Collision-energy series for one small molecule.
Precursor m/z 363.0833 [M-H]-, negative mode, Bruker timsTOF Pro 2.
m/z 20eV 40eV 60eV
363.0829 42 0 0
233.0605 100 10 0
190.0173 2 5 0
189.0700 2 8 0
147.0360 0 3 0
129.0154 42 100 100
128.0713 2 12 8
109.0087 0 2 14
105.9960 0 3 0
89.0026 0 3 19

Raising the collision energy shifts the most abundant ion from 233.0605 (C8H13N2O4S-) to 129.0154 (C6H3F2O-).
{"formula": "C14H18F2N2O5S", "smiles": "N(CCOc1ccc(F)cc1F)S(=O)(=O)N1CCC(C(=O)O)CC1"}
